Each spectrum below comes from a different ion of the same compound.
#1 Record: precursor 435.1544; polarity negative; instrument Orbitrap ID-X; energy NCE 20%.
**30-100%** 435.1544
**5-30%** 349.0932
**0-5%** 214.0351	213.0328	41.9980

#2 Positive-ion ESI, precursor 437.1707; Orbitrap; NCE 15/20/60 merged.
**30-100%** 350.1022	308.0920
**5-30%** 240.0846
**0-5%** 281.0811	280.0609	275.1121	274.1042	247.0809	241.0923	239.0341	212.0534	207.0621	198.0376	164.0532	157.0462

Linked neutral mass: 436.1617 from 435.1544 as [M-H]-; 436.1634 from 437.1707 as [M+H]+
FORMULA: C22H26F2N2O3S
SMILES: c1(OC(F)F)ccc(C(c2c(NC(C)=O)sc3c2CCCC3)N2CCOCC2)cc1
